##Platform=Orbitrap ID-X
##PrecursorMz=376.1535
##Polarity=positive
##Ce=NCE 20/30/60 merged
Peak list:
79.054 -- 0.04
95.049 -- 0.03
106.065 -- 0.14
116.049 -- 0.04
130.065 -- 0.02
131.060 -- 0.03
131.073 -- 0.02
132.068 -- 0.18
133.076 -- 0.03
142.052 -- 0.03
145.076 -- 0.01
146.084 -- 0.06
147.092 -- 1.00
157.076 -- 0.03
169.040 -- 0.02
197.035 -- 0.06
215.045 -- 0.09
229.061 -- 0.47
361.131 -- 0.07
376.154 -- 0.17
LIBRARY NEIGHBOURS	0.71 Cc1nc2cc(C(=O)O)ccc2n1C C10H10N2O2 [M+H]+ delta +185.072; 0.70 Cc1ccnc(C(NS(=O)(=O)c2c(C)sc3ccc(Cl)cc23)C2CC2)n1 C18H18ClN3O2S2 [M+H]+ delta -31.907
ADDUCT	[M]+
FORMULA	C21H20N4O3
SMILES	COC(=O)c1cc(C(=O)N2CCN(C)c3ccccc32)n(-c2ccccc2)n1
